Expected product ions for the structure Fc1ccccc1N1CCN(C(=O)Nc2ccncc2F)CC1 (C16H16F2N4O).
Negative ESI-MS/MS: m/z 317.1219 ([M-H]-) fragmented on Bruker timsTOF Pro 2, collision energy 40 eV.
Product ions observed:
(92.0494,29) C6H6N-
(92.0547,10)
(111.0353,50) C5H4FN2-
(111.0378,100)
(117.0462,13)
(159.0922,35) C10H11N2-
(179.0979,26) C10H12FN2-
(179.1018,25)
CCS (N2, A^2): 176.5
